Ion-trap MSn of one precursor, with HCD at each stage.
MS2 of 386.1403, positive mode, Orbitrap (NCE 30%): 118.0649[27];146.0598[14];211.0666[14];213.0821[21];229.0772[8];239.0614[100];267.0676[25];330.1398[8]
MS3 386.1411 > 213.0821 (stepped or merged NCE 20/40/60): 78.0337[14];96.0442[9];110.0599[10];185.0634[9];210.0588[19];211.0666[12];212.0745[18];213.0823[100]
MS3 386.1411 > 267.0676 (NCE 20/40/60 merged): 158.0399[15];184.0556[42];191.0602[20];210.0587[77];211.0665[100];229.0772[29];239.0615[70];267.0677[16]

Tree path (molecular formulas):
C22H17FN5O+ -(C8H9N)-> C14H8FN4O+
Precursor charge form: [M+H]+
Formula: C22H16FN5O
Any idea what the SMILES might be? c12ccccc1CCN2C(=O)c1nnn(-c2ccccc2F)c1-c1ccccn1
